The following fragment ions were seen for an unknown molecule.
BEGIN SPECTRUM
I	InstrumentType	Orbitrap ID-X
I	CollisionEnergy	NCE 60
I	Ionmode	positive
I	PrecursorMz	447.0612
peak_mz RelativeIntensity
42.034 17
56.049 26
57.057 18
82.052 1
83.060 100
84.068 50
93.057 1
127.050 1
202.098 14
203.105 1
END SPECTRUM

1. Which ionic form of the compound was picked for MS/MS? [M+H]+
2. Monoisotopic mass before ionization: 446.0541
3. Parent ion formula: C19H19N4O3S3+
4. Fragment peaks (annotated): 202.098 C11H12N3O+; 84.068 C4H8N2+; 83.060 C4H7N2+
5. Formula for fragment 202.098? C11H12N3O+
6. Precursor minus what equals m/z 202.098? C8H7NO2S3
7. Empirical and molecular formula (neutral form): C19H18N4O3S3
8. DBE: 13
9. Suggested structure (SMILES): CSc1nc2ccc(S(=O)(=O)Nc3c(C)n(C)n(-c4ccccc4)c3=O)cc2s1
